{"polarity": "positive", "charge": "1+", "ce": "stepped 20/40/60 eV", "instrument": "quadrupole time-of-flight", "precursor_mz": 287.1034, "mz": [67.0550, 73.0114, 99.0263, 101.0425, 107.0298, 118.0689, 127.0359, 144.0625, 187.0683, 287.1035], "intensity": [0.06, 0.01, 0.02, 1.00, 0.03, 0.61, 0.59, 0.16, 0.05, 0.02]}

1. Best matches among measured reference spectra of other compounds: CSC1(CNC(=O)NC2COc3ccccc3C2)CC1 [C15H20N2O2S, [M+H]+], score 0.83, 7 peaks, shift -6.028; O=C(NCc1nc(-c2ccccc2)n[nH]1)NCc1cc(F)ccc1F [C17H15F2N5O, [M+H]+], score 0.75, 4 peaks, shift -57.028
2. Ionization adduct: [M+H]+
3. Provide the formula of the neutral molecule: C13H16F2N2OS
4. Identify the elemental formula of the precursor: C13H17F2N2OS+
5. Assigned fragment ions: 127.0359 C7H5F2+, 118.0689 C5H12NS+, 101.0425 C5H9S+
6. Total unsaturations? 6
7. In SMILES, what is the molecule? C1CC(NC(=O)NCc2cc(F)ccc2F)CCS1
8. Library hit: 3-[(2,5-difluorophenyl)methyl]-1-(thian-4-yl)urea
